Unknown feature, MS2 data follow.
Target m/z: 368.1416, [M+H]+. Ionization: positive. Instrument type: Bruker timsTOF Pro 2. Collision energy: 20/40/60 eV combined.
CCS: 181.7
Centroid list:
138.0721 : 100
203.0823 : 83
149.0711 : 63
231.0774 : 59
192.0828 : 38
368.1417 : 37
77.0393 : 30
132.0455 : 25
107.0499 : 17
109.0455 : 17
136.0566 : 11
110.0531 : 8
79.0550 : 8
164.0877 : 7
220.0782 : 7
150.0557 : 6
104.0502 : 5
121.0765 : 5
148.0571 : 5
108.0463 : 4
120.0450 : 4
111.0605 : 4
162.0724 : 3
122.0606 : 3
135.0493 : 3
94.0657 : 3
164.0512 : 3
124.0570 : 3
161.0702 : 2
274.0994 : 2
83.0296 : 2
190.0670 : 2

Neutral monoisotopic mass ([M+H]+): 368.1416 - 1.0073 = 367.1343 Da
Mass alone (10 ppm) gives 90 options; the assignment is C20H18FN3O3, error +3.0 ppm, RDBE 13.
Annotated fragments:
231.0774 C12H11N2O3+, loss of C8H8FN
192.0828 C11H11FNO+, loss of C9H8N2O2
164.0877 C10H11FN+, loss of C10H8N2O3
149.0711 C8H9N2O+, loss of C12H10FNO2
148.0571 C9H7FN+, loss of C11H12N2O3
138.0721 C8H9FN+, loss of C12H10N2O3
136.0566 C8H7FN+, loss of C12H12N2O3
110.0531 C7H7F+, loss of C13H12N3O3
109.0455 C7H6F+, loss of C13H13N3O3; fluorobenzyl
It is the C20H18FN3O3 compound drawn as Cc1cc(N2CC(c3nc(COc4ccccc4)no3)CC2=O)ccc1F.
